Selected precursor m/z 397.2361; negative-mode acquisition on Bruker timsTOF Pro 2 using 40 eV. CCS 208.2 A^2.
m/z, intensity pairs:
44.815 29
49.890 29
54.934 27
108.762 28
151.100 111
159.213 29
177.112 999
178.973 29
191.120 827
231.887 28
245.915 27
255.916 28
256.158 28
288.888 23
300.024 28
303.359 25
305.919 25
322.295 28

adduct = [M-H]-
formula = C21H30N6O2
smiles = CCc1ccccc1NC(=O)CN(C)C(=O)C(C)N1CCC(c2nnc[nH]2)CC1
name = N-{[(2-ethylphenyl)carbamoyl]methyl}-N-methyl-2-[4-(4H-1,2,4-triazol-3-yl)piperidin-1-yl]propanamide
